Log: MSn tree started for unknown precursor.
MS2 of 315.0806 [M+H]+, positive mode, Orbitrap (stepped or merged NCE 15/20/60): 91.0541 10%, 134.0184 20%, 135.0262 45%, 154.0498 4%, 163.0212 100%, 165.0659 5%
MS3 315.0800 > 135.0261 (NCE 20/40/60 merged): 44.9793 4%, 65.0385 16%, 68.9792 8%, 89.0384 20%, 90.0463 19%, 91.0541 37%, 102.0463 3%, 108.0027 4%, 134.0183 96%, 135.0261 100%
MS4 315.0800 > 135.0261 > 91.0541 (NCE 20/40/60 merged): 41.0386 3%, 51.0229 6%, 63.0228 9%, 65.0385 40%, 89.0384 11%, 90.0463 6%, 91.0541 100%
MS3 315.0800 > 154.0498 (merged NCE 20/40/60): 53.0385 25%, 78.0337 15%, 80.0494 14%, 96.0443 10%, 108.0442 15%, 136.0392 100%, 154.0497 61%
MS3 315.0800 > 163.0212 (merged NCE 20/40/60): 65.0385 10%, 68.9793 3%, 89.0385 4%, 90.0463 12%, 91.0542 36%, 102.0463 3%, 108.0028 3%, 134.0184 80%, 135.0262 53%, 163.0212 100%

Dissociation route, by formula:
C16H15N2O3S+ -(C8H8N2O3)-> C8H7S+ -(CS)-> C7H7+
C16H15N2O3S+ -(C7H8N2O2)-> C9H7OS+
Determine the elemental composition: C16H14N2O3S. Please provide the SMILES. Cn1cccc(C(=O)NCc2cc(-c3ccoc3)cs2)c1=O.
